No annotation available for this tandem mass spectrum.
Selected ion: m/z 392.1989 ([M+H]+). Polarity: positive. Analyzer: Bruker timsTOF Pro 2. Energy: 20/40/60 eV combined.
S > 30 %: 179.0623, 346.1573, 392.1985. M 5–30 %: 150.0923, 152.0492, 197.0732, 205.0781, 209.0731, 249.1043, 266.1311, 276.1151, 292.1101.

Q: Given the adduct [M+H]+, what is the neutral mass? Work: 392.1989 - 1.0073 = 391.1916 Da.
Accurate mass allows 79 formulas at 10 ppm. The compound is C20H26FN3O4 (+2.3 ppm, 9 rings plus double bonds).
Which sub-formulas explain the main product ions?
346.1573 C18H21FN3O3+, loss of ethanol (C2H6O)
292.1101 C14H15FN3O3+, loss of C6H12O
276.1151 C14H15FN3O2+, loss of C6H12O2
266.1311 C13H17FN3O2+, loss of C7H10O2
249.1043 C13H14FN2O2+, loss of C7H13NO2
209.0731 C10H10FN2O2+, loss of C10H17NO2
205.0781 C11H10FN2O+, loss of C9H17NO3
197.0732 C9H10FN2O2+, loss of C11H17NO2
179.0623 C9H8FN2O+, loss of C11H19NO3
Substructures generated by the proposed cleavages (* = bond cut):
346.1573 *C(C(=O)NCC1(C)CN(c2nc3c(F)cccc3o2)CCO1)C1CC1
292.1101 *C(=O)NCC1(C)CN(c2nc3c(F)cccc3o2)CCO1
266.1311 *NCC1(C)CN(c2nc3c(F)cccc3o2)CCO1
249.1043 *CC1(C)CN(c2nc3c(F)cccc3o2)CCO1
Annotated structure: 2-cyclopropyl-2-ethoxy-N-{[4-(4-fluoro-1,3-benzoxazol-2-yl)-2-methylmorpholin-2-yl]methyl}acetamide (C20H26FN3O4), CCOC(C(=O)NCC1(C)CN(c2nc3c(F)cccc3o2)CCO1)C1CC1
